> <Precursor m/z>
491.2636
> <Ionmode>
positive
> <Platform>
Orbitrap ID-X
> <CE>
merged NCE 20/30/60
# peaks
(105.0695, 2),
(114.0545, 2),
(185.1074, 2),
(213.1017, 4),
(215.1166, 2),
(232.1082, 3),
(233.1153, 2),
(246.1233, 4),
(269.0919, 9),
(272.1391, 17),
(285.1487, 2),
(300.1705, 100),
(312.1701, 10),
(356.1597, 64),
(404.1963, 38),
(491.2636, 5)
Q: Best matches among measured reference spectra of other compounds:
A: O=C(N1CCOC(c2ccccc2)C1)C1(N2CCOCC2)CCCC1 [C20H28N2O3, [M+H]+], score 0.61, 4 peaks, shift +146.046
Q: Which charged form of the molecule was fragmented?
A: [M+H]+
Q: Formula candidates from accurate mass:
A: C28H39FO4S (+2.1 ppm), C31H36ClFN2 (+2.5 ppm), C26H41F3OS2 (+2.5 ppm), C26H42ClF2O2P (-3.2 ppm), C28H34N4O4 (-3.4 ppm); 94 CHNOPSFCl formulas within 5 ppm
Q: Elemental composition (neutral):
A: C28H34N4O4
Q: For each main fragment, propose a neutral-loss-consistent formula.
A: 404.1963 C24H26N3O3+; 356.1597 C19H22N3O4+; 312.1701 C18H22N3O2+; 300.1705 C17H22N3O2+; 272.1391 C15H18N3O2+
Q: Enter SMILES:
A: CC(C)c1ccc(NC(=O)CN2C(=O)C3CCCCN3c3ccc(C(=O)N4CCOCC4)cc32)cc1
